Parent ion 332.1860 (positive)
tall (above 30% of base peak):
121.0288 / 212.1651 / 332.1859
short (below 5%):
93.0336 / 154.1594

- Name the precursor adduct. [M+H]+
- What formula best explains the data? C19H25NO4
- Which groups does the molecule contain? ester, amide, phenol, benzene ring, pyrrolidine
- Write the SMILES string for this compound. CC1(C)CC2CC(C)(CN2C(=O)COC(=O)c2ccc(O)cc2)C1
- Which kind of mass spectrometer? Bruker timsTOF Pro 2
- CE: 20 eV
- Collision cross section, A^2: 181.6
